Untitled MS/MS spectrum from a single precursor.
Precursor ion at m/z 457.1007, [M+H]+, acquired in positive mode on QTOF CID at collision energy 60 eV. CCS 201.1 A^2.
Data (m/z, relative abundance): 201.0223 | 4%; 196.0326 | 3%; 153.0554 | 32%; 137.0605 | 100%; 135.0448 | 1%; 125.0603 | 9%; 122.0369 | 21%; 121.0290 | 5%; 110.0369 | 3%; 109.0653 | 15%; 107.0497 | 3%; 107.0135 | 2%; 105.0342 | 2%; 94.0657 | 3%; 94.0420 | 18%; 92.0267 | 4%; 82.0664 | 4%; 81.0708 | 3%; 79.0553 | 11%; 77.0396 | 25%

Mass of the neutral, [M+H]+ basis: 457.1007 - 1.0073 = 456.0934 Da
Mass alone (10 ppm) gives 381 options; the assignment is C20H22ClFN2O5S, error +2.7 ppm, RDBE 10.
Fragment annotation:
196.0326 C10H8ClFN+, loss of C10H15NO5S
121.0290 C7H5O2+, loss of C13H18ClFN2O3S
109.0653 C7H9O+, loss of C13H14ClFN2O4S
107.0497 C7H7O+, loss of C13H16ClFN2O4S
82.0664 C5H8N+, loss of C15H15ClFNO5S
Assigned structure c1cc(S(=O)(=O)N2CCC(C(=O)Nc3cc(Cl)ccc3F)CC2)cc(OC)c1OC; molecular formula C20H22ClFN2O5S.
